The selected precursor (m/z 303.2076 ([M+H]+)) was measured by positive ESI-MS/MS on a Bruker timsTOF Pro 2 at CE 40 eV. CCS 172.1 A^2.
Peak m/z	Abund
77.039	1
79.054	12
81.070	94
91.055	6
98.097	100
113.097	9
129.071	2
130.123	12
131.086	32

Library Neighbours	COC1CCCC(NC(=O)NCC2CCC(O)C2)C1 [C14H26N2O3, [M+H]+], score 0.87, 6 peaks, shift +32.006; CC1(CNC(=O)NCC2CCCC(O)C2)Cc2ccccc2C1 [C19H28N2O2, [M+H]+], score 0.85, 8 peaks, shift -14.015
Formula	C18H26N2O2
Diagnostic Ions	91.055 = benzyl/tropylium
Groups	methoxy; urea; benzene ring
Smiles	C1CCC(NC(=O)NC2Cc3ccccc3C2C)C(OC)C1
